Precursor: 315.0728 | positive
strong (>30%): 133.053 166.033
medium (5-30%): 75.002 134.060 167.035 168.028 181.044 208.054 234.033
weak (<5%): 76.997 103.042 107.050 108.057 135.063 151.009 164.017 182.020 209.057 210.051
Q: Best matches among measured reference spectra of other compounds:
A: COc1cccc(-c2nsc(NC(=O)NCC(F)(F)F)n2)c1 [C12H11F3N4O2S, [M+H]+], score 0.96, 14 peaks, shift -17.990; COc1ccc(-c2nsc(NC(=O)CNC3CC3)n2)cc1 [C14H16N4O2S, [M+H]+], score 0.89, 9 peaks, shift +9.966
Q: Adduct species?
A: [M+H]+
Q: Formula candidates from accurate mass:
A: C12H12F2N4O2S (+2.0 ppm), C9H10F4N4O4 (+5.4 ppm), C19H13ClF2 (-5.9 ppm), C19H16Cl2 (+8.3 ppm), C11H14N4O5S (-9.4 ppm); 73 CHNOPSFCl formulas within 10 ppm
Q: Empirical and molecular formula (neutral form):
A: C12H12F2N4O2S
Q: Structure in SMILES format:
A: COc1cccc(-c2nsc(NC(=O)NCC(F)F)n2)c1
Q: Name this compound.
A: 3-(2,2-difluoroethyl)-1-[3-(3-methoxyphenyl)-1,2,4-thiadiazol-5-yl]urea
Q: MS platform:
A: Bruker timsTOF Pro 2
Q: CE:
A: 40 eV
Q: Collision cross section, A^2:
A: 170.8
